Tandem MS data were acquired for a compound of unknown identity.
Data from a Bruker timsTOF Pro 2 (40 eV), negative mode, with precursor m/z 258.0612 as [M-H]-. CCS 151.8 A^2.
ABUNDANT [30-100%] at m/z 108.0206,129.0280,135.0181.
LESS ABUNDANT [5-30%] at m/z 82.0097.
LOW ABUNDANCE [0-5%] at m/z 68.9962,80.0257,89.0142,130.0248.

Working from [M-H]-: M = 258.0612 + 1.0073 = 259.0685 Da.
22 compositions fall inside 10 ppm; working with C9H8F3N5O (+1.5 ppm; RDBE 7).
Here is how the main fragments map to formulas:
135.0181 C4H2F3N2-, loss of C5H5N3O
108.0206 C4H2N3O-, loss of C5H5F3N2
89.0142 C5HN2-, loss of C4H6F3N3O
68.9962 CF3-, loss of C8H7N5O
Observed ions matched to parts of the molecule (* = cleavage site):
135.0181 *n1ccc(C(F)(F)F)n1
108.0206 *C(=O)Nc1cn[nH]c1
68.9962 *C(F)(F)F
This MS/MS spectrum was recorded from O=C(Cn1ccc(C(F)(F)F)n1)Nc1cn[nH]c1, which has the formula C9H8F3N5O.
